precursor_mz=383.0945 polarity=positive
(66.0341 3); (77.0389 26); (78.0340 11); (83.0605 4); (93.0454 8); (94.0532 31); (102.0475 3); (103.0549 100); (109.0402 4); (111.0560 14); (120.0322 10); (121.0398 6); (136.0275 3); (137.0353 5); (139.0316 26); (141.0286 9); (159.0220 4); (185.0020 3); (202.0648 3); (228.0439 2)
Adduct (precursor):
[M+H]+
Candidate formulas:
C16H19ClN4O3S (+1.5 ppm), C10H14F3N8O3P (-1.7 ppm), C12H17F3N6OS2 (+3.9 ppm), C17H19F5S2 (+6.3 ppm); 184 CHNOPSFCl formulas within 10 ppm
Which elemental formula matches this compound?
C16H19ClN4O3S
Identify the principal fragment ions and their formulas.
139.0316 C8H8Cl+, 103.0549 C8H7+, 94.0532 C5H6N2+, 78.0340 C5H4N+, 77.0389 C6H5+
Putative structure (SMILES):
CC(NC(=O)Nc1ccc(S(=O)(=O)N(C)C)cn1)c1cccc(Cl)c1
Instrument:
Bruker timsTOF Pro 2
Energy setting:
60 eV
Collision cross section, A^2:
192.3
